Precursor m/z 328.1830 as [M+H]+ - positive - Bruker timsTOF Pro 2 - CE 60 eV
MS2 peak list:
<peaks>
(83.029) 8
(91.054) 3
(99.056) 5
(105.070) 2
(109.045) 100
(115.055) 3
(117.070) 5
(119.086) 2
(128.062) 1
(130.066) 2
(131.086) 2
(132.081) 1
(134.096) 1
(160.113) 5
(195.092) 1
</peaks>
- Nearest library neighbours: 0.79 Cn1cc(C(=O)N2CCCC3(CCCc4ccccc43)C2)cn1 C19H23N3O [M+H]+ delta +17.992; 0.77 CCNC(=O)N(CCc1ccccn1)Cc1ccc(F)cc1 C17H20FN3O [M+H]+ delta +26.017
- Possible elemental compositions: C10H25N5O7 (+1.0 ppm), C18H27ClFNO (-2.4 ppm), C19H22FN3O (+3.2 ppm), C9H26N7O4P (-8.1 ppm); 29 CHNOPSFCl formulas within 10 ppm
- Identify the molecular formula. C19H22FN3O
- Substructures: tertiary amine, urea, benzene ring, aryl fluoride
- Name: 3-[(2-fluorophenyl)methyl]-1-[2-(1,2,3,4-tetrahydroisoquinolin-2-yl)ethyl]urea
- Annotation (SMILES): O=C(NCCN1CCc2ccccc2C1)NCc1ccccc1F
